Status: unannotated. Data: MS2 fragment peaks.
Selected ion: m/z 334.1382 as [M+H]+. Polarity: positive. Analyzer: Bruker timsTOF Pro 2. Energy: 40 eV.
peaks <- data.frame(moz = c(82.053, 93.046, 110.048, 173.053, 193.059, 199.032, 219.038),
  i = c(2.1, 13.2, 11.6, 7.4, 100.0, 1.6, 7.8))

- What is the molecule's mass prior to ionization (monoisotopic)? 333.1300
- Major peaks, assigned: 219.038 C8H6F3N2O2+; 193.059 C7H8F3N2O+
- Deduce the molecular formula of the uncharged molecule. C14H18F3N3O3
- From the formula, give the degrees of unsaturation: 6
- Report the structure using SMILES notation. CC1(NC(=O)Nc2ccnc(OCC(F)(F)F)c2)CCOCC1
